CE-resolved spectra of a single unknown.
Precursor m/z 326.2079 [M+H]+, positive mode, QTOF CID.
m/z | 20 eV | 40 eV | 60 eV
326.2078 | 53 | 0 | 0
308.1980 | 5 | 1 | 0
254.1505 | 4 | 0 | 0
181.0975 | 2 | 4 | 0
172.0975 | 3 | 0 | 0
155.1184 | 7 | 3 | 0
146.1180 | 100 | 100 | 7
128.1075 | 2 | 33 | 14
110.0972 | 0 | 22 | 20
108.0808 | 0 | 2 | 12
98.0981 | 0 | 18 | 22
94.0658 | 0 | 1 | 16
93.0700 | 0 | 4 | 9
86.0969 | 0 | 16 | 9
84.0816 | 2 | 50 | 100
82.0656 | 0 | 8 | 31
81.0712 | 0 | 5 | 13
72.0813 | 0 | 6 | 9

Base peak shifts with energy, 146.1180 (C7H16NO2+) first, then 84.0816 (C5H10N+) at the top of the ramp.
FRAGMENTS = 146.1180 C7H16NO2+; 128.1075 C7H14NO+; 110.0972 C7H12N+; 108.0808 C7H10N+; 98.0981 C6H12N+; 94.0658 C6H8N+; 86.0969 C5H12N+; 84.0816 C5H10N+
FORMULA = C16H27N3O4
SMILES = Cc1noc(C)c1CCCNC(=O)N1CC(CO)OC(C)(C)C1
